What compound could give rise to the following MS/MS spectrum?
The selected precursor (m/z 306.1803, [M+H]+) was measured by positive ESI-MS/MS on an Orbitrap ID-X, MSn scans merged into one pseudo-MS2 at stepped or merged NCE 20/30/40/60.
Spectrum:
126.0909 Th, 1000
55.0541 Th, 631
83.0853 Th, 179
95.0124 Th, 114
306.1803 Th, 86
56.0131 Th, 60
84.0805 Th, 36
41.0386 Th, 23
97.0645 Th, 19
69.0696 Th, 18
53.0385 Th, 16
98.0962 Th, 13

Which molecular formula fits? C16H23N3O3. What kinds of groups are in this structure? amide; urea; piperidine; piperazine; furan. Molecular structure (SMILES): c1ccoc1C(=O)N1CCN(C(=O)N2CCC(C)CC2)CC1. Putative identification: 1-(2-furoyl)-4-[(4-methyl-1-piperidinyl)carbonyl]piperazine.
